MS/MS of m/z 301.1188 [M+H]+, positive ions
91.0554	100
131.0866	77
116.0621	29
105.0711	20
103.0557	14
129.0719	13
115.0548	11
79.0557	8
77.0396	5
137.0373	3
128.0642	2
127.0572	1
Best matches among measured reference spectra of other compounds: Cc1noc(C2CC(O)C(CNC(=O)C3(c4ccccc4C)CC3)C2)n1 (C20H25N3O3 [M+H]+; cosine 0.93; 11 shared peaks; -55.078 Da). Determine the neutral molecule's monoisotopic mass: 300.1110. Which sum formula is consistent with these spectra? C16H16N2O4. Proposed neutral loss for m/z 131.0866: C6H6N2O4. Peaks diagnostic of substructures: 91.0554 = benzyl/tropylium, 77.0396 = phenyl. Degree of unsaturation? 10. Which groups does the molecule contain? ester, amide, methoxy, benzene ring. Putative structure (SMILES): c1cccc(C2CCC2NC(=O)c2cc(C(=O)OC)no2)c1. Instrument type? Bruker timsTOF Pro 2. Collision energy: 40 eV. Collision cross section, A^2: 194.2.
